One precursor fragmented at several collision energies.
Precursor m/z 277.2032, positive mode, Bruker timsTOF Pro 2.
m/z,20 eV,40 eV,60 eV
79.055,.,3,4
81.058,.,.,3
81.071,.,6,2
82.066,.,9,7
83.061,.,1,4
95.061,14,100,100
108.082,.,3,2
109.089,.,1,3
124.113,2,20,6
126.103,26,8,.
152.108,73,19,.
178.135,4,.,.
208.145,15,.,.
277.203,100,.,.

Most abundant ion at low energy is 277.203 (C15H25N4O+); at high energy it is 95.061 (C5H7N2+).
ADDUCT: [M+H]+
FRAGMENTS: 208.145 C11H18N3O+; 152.108 C9H14NO+; 126.103 C6H12N3+; 124.113 C8H14N+; 95.061 C5H7N2+
FORMULA: C15H24N4O
SMILES: n1ccn(C)c1CN(C)C(=O)C1CCCNC1C1CC1
